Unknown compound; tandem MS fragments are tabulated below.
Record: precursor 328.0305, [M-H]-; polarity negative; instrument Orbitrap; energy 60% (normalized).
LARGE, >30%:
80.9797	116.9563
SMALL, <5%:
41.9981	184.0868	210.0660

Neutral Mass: 329.0390
Precursor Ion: C16H11ClN3OS-
Fragments: 210.0660 C12H8N3O-; 184.0868 C11H10N3-; 116.9563 C4H2ClS-; 80.9797 C4HS-
Formula: C16H12ClN3OS
Rdbe: 12
Groups: amide, benzene ring, thiophene, pyrimidine, aryl chloride
Name: 5-chloro-N-[2-(4-methylphenyl)pyrimidin-5-yl]thiophene-2-carboxamide
Smiles: Cc1ccc(-c2ncc(NC(=O)c3ccc(Cl)s3)cn2)cc1
